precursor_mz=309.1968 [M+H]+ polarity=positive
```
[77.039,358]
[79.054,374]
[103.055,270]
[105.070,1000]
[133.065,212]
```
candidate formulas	C20H24N2O (+2.1 ppm), C10H25FN8S (-3.8 ppm), C12H28N4O3S (+4.3 ppm); 17 CHNOPSFCl formulas within 10 ppm
formula	C20H24N2O
diagnostic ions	77.039 = phenyl
smiles	Cc1ccc(C(=O)N2CCC(Nc3ccccc3)CC2)c(C)c1
instrument	Bruker timsTOF Pro 2
collision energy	60 eV
ccs	180.1
